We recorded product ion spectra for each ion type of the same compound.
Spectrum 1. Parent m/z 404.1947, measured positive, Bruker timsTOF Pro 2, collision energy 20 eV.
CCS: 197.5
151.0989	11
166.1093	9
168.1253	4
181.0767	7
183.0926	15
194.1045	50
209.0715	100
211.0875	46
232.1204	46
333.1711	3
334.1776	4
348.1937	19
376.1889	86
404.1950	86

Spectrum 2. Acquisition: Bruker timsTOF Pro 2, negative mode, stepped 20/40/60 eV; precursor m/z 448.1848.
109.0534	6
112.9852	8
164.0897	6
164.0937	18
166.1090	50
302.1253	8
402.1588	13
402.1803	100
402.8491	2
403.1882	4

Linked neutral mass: 403.1874 from 404.1947 as [M+H]+, 403.1866 from 448.1848 as [M+HCOO]-
FORMULA: C20H21N9O
FRAGMENTS: from the [M+HCOO]- precursor, 403.1882 C20H21N9O-; 402.1803 C20H20N9O-; 166.1090 C7H12N5-; 164.0937 C7H10N5-; 109.0534 C4H5N4-
SMILES: Cc1c(C(=O)N2CCC(c3nnc(N)[nH]3)CC2)nnn1-c1cccc2cccnc12
NAME: 5-{1-[5-methyl-1-(quinolin-8-yl)-1H-1,2,3-triazole-4-carbonyl]piperidin-4-yl}-4H-1,2,4-triazol-3-amine
